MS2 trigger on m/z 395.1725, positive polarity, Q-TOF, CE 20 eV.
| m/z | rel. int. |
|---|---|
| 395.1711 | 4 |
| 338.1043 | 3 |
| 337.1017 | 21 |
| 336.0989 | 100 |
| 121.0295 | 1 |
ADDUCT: [M+H]+
FORMULA: C21H22N4O4
FRAGMENTS: 336.0989 C18H14N3O4+
SMILES: CCCNC(=O)c1ccc(NC(=O)c2cccc(-c3nnc(COC)o3)c2)cc1
NAME: 3-[5-(methoxymethyl)-1,3,4-oxadiazol-2-yl]-N-[4-(propylcarbamoyl)phenyl]benzamide
